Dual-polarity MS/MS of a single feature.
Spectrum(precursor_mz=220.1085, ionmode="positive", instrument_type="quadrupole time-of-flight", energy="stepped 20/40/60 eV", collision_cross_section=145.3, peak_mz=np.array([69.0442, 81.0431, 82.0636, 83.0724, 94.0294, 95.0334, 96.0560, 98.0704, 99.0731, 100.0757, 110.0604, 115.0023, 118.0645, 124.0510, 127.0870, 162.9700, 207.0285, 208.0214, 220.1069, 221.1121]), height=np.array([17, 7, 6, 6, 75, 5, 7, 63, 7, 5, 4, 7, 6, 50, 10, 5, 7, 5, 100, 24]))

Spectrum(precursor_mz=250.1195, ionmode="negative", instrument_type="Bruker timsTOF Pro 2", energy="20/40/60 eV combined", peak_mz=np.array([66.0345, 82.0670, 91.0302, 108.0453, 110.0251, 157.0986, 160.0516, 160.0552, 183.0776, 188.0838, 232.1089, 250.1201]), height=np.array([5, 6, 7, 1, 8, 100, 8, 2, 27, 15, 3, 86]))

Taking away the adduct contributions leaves 251.1274 from 220.1085 as [M+H-CH3OH]+, 251.1268 from 250.1195 as [M-H]-.
What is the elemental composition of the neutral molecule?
C12H17N3O3
Annotate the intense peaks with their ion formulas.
from the [M-H]- precursor, 188.0838 C10H10N3O-; 183.0776 C8H11N2O3-; 160.0516 C8H6N3O-; 157.0986 C7H13N2O2-; 110.0251 C5H4NO2-
SMILES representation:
COCC1(C(N)=O)CCCN1C(=O)c1cc[nH]c1
